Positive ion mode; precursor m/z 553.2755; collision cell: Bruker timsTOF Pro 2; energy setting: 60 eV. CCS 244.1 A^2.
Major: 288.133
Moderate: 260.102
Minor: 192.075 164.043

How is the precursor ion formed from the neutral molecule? [2M+Na]+. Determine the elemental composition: C13H19N3O3. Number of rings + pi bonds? 6. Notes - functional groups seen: ester, amide, pyrazole. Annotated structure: CCOC(=O)c1cn(C)nc1NC(=O)C1CC1(C)C.
